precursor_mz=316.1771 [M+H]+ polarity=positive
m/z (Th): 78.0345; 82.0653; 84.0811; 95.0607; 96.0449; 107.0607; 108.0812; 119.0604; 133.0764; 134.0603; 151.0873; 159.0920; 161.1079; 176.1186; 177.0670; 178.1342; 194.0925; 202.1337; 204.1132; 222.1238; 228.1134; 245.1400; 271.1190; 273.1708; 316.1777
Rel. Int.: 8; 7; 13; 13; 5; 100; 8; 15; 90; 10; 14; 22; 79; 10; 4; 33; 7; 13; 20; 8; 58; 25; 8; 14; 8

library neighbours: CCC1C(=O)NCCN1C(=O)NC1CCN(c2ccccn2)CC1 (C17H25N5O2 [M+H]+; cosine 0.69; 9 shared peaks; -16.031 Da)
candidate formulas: C16H21N5O2 (+0.9 ppm), C10H27Cl2N7 (-2.1 ppm), C13H25ClF3N3 (+2.9 ppm), C9H26N5O5P (+8.5 ppm); 24 CHNOPSFCl formulas within 10 ppm
formula: C16H21N5O2
fragments: 204.1132 C11H14N3O+, 178.1342 C10H16N3+, 161.1079 C10H13N2+, 159.0920 C10H11N2+, 133.0764 C8H9N2+, 119.0604 C7H7N2+, 107.0607 C6H7N2+, 84.0811 C5H10N+
smiles: n1ccccc1NCC1CCN(c2cc(=O)n(CC)c(=O)[nH]2)C1
instrument: Bruker timsTOF Pro 2
collision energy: 40 eV
ccs: 171.4
